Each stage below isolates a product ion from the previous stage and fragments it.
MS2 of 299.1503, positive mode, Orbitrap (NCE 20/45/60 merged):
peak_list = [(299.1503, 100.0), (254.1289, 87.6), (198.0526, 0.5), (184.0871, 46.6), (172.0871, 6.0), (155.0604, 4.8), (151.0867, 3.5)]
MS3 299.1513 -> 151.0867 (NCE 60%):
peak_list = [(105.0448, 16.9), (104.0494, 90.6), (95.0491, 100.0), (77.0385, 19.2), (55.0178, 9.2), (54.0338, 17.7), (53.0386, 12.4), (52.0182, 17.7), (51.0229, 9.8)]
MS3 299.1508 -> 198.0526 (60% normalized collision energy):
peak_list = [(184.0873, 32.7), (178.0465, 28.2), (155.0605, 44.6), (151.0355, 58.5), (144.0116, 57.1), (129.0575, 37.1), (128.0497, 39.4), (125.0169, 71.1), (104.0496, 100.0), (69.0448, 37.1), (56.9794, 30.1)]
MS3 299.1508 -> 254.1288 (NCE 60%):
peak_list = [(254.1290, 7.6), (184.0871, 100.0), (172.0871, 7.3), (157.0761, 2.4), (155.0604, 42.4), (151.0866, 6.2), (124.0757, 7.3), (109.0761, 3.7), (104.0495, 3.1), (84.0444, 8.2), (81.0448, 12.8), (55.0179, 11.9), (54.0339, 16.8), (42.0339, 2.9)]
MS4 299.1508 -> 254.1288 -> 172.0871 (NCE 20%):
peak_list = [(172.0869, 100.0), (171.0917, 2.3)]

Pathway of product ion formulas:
C16H19N4O2+ -(CH3NO)-> C15H16N3O+ -(C5H6O)-> C10H10N3+
adduct	[M+H]+
formula	C16H18N4O2
smiles	NC(=O)C1(O)CCN(c2ccnc(-c3ccccc3)n2)CC1
name	4-hydroxy-1-(2-phenylpyrimidin-4-yl)piperidine-4-carboxamide
